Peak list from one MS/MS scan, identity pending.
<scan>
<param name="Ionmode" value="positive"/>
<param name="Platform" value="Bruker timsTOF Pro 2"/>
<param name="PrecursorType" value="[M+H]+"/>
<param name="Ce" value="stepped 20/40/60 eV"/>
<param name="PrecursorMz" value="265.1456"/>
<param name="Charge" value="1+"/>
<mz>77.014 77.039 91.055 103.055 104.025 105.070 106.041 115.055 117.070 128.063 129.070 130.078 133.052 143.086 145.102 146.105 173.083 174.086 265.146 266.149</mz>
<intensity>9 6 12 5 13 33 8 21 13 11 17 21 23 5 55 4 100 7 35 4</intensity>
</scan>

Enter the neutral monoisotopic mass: 264.1375
The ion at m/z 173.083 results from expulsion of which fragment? C7H8
Anyone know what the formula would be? C16H16N4
Structure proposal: Cc1ccccc1C1CCCN1c1cnc(C#N)cn1
Can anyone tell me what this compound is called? 5-[2-(2-methylphenyl)pyrrolidin-1-yl]pyrazine-2-carbonitrile
